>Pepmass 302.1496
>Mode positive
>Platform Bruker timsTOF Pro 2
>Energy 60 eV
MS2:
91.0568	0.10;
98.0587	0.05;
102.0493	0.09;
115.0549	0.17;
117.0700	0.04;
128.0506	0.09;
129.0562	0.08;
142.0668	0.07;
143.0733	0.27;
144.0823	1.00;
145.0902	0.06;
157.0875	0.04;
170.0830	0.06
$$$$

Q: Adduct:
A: [M+H]+
Q: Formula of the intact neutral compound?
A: C16H19N3O3
Q: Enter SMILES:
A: Cc1ccc2c(CC(=O)NC3(C(N)=O)CCOC3)c[nH]c2c1
